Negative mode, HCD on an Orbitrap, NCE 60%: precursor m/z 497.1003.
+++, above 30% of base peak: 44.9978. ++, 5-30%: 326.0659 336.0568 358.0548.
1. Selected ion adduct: [M+HCOO]-
2. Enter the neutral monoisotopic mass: 452.1018
3. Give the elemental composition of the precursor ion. C22H20F3N2O6S-
4. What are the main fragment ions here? 44.9978 CHO2-
5. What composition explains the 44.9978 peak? CHO2-
6. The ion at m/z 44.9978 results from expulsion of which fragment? C21H19F3N2O4S
7. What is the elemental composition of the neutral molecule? C21H19F3N2O4S
8. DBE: 12
9. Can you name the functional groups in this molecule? ester; benzene ring; pyrazole; trifluoromethyl
10. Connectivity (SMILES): O=S(C)(=O)c1cccc(-c2ccc(-c3cc(C(F)(F)F)nn3CC(=O)OCC)cc2)c1
11. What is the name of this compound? Rovazolac
